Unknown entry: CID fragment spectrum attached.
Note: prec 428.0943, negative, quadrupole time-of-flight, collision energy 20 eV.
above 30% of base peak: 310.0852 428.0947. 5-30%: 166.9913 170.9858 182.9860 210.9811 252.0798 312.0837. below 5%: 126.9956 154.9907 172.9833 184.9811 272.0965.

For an [M-H]- ion, the uncharged species has mass 428.0943 + 1.0073 = 429.1016 Da.
Mass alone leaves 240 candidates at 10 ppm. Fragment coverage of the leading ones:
C17H18ClF2N5O4 +0.1 ppm, 100%
C16H18F2N5O5P +0.5 ppm, 100%
C19H24ClNO6S +0.7 ppm, 100%
C12H15F4N7O6 -1.0 ppm, 100%
The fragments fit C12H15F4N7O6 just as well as C19H24ClNO6S, but the true formula is C19H24ClNO6S (+0.7 ppm, RDBE 8).
MS2 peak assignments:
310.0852 C15H17ClNO4-, loss of C4H6O2S
272.0965 C12H18NO4S-, loss of C7H5ClO2
252.0798 C13H15ClNO2-, loss of C6H8O4S
210.9811 C9H4ClO4-, loss of C10H19NO2S
182.9860 C8H4ClO3-, loss of C11H19NO3S
170.9858 C7H4ClO3-, loss of C12H19NO3S
166.9913 C8H4ClO2-, loss of C11H19NO4S
Substructure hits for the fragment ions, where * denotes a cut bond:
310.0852 *N(C(=O)COC(=O)c1cc(Cl)ccc1O)C1CCCCC1
272.0965 *OCC(=O)N(C1CCCCC1)C1CCS(=O)(=O)C1
210.9811 *C(=O)COC(=O)c1cc(Cl)ccc1O
182.9860 *COC(=O)c1cc(Cl)ccc1O
Pretty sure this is O=C(OCC(=O)N(C1CCCCC1)C1CCS(=O)(=O)C1)c1cc(Cl)ccc1O - formula checks out as C19H24ClNO6S.
